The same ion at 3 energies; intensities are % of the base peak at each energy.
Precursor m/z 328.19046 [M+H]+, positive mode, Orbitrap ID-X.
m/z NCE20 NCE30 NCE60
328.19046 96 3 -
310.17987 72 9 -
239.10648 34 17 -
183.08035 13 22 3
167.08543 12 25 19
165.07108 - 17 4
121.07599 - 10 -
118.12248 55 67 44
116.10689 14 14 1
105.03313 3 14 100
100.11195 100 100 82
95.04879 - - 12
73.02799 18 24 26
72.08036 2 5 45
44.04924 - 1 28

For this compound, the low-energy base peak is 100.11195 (C6H14N+) and the high-energy base peak is 105.03313 (C7H5O+).
Q: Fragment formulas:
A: 310.17987 C20H24NO2+; 239.10648 C16H15O2+; 183.08035 C13H11O+; 167.08543 C13H11+; 118.12248 C6H16NO+; 116.10689 C6H14NO+; 105.03313 C7H5O+; 100.11195 C6H14N+
Q: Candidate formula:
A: C20H25NO3
Q: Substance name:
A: Benactyzine
Q: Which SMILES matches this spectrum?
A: CCN(CC)CCOC(=O)C(O)(c1ccccc1)c1ccccc1
